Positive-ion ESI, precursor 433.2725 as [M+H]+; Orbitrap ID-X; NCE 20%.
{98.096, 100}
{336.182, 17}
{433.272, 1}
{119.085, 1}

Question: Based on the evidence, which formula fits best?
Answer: C25H32N6O
Question: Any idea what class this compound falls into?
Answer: Piperazines
Question: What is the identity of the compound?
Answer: MELK-8a
Question: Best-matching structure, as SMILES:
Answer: CN1CCN(c2ccc(-n3cc(-c4ccncc4OCC4CCNCC4)cn3)cc2)CC1
